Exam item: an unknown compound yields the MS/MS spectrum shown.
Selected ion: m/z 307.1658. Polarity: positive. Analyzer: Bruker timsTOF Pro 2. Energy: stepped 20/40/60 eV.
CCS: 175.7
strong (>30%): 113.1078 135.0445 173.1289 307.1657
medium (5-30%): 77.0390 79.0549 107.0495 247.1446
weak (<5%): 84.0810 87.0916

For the [M+H]+ case the neutral comes to 307.1658 - 1.0073 = 306.1585 Da.
For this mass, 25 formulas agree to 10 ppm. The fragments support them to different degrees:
C9H22N8O2S -0.4 ppm, 66%
C16H22N2O4 +1.8 ppm, 100%
C10H23N6O3P +5.2 ppm, 66%
C9H19FN8O3 +6.9 ppm, 66%
Note: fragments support C16H22N2O4 best. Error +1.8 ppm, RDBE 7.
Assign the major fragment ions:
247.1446 C14H19N2O2+, loss of acetic acid (C2H4O2)
173.1289 C8H17N2O2+, loss of C8H6O2
135.0445 C8H7O2+, loss of C8H16N2O2
113.1078 C6H13N2+, loss of C10H10O4
107.0495 C7H7O+, loss of C9H16N2O3
87.0916 C4H11N2+, loss of C12H12O4
84.0810 C5H10N+, loss of C11H13NO4
79.0549 C6H7+, loss of C10H16N2O4
77.0390 C6H5+, loss of C10H18N2O4; phenyl
Substructure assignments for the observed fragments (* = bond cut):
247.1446 *C(C)N1CCN(C(=O)c2ccc(C)cc2O)CC1
173.1289 *N1CCN(C(C)CC(=O)O)CC1
135.0445 *C(=O)c1ccc(C)cc1O
113.1078 *C(C)N1CCN(*)CC1
Candidate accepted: CC(CC(=O)O)N1CCN(C(=O)c2ccc(C)cc2O)CC1, C16H22N2O4.
